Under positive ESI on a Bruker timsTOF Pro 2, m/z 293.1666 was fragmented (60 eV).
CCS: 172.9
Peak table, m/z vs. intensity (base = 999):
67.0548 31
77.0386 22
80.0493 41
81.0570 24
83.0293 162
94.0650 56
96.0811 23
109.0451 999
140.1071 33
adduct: [M+H]+
neutral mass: 292.1587
formula: C16H21FN2O2
diagnostic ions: 109.0451 = fluorobenzyl, 77.0386 = phenyl
smiles: O=C(CN1CCOC(C2CC2)C1)NCc1ccccc1F
name: 2-(2-cyclopropylmorpholin-4-yl)-N-[(2-fluorophenyl)methyl]acetamide
